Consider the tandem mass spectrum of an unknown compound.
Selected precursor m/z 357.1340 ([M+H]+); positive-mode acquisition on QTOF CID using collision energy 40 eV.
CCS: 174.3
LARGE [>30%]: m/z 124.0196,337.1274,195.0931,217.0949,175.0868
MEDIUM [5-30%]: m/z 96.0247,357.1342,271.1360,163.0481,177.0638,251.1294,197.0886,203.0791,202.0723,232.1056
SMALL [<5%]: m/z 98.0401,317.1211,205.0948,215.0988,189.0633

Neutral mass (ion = [M+H]+): 357.1340 - 1.0073 = 356.1267 Da.
Elemental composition C16H16F4N4O (+2.0 ppm, RDBE 9), picked from 86 formulas within 10 ppm.
Product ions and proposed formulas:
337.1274 C16H16F3N4O+, loss of hydrogen fluoride (FH)
251.1294 C15H15N4+, loss of CH2F4O
217.0949 C10H12F3N2+, loss of C6H5FN2O
195.0931 C10H12FN2O+, loss of C6H5F3N2
177.0638 C7H8F3N2+, loss of C9H9FN2O
175.0868 C10H11N2O+, loss of C6H6F4N2
163.0481 C6H6F3N2+, loss of C10H11FN2O
124.0196 C6H3FNO+, loss of C10H14F3N3
96.0247 C5H3FN+, loss of C11H14F3N3O
Likely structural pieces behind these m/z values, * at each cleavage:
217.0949 *CCCC(C*)c1nc(C(F)(F)F)cn1C
195.0931 *CCCN(C*)C(=O)c1ccncc1F
163.0481 *C(*)c1nc(C(F)(F)F)cn1C
124.0196 *C(=O)c1ccncc1F
Formula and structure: C16H16F4N4O; Cn1cc(C(F)(F)F)nc1C1CCCN(C(=O)c2ccncc2F)C1
Configuration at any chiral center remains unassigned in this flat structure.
